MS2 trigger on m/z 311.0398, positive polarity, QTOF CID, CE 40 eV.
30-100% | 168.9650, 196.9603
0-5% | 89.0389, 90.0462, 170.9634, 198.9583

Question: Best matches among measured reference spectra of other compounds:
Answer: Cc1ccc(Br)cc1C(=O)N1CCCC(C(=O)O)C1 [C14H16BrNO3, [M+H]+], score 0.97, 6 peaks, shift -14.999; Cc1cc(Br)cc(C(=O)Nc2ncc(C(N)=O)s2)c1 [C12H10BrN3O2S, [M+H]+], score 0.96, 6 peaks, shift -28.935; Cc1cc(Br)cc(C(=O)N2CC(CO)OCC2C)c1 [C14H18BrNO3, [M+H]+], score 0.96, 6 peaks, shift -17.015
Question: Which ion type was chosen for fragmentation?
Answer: [M+H]+
Question: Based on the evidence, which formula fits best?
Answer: C13H15BrN2O2
Question: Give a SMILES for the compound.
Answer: Cc1cc(Br)cc(C(=O)N2CCC(C(N)=O)C2)c1
Question: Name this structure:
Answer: 1-(3-bromo-5-methylbenzoyl)pyrrolidine-3-carboxamide
